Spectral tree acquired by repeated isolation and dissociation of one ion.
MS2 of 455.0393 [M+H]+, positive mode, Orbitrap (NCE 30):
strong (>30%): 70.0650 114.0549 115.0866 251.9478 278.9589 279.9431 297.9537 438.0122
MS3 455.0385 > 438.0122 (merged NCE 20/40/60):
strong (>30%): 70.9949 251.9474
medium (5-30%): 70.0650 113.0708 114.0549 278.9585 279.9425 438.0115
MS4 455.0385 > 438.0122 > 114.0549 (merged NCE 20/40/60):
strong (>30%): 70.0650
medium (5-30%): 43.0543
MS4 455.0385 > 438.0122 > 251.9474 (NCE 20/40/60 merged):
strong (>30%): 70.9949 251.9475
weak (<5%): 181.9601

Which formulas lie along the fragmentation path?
C17H20BrN4O4S+ -(H3N)-> C17H17BrN3O4S+ -(C12H9BrN2O2S)-> C5H8NO2+
C17H20BrN4O4S+ -(H3N)-> C17H17BrN3O4S+ -(C7H10N2O4)-> C10H7BrNS+
Formula	C17H19BrN4O4S
Smiles	NC(=O)NCCCC(NC(=O)Cc1csc(-c2cccc(Br)c2)n1)C(=O)O
